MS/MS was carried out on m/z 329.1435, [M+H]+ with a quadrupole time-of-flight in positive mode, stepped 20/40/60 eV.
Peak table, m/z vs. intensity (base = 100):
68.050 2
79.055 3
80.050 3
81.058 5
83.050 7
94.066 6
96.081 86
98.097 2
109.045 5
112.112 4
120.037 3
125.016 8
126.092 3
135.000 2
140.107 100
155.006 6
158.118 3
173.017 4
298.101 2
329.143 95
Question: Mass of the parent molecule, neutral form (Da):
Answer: 328.1354
Question: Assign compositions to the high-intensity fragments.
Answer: 155.006 C8H5ClF+; 140.107 C8H14NO+; 125.016 C7H6Cl+; 96.081 C6H10N+; 83.050 C5H7O+
Question: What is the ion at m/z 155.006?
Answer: C8H5ClF+
Question: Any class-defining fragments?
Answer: 125.016 = chlorobenzyl, 109.045 = fluorobenzyl
Question: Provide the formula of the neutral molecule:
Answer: C16H22ClFN2O2
Question: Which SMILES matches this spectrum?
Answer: CN1CCC(CC(=O)NC(CO)c2cccc(Cl)c2F)CC1
Question: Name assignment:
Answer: N-[1-(3-chloro-2-fluorophenyl)-2-hydroxyethyl]-2-(1-methylpiperidin-4-yl)acetamide
